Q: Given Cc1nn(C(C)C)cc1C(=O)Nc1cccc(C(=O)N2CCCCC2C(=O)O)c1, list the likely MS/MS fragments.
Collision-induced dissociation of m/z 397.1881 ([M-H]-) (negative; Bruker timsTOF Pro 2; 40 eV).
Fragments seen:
81.0465 (12), 118.0296 (4), 123.0928 (35), 200.0835 (17), 201.1034 (13), 203.1191 (18), 229.0962 (5), 270.1257 (13), 311.1516 (14), 325.2038 (16), 351.1837 (56), 353.1984 (100)
CCS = 199.4
